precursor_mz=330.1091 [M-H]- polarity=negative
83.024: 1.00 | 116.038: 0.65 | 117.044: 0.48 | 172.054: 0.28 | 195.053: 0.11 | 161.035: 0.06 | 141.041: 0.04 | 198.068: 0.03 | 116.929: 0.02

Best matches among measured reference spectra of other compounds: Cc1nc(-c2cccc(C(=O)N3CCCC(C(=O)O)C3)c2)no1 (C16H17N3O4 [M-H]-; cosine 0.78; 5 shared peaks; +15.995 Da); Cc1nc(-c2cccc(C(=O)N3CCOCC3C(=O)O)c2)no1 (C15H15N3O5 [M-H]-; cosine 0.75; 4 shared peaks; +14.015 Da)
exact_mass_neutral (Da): 331.1168
Identify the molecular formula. C16H17N3O5
What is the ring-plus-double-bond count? 10
What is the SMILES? Cc1nc(-c2cccc(C(=O)N3CCOC(CC(=O)O)C3)c2)no1
Identify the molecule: 2-{4-[3-(5-methyl-1,2,4-oxadiazol-3-yl)benzoyl]morpholin-2-yl}acetic acid
MS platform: Bruker timsTOF Pro 2
CE: 60 eV
CCS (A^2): 199.0
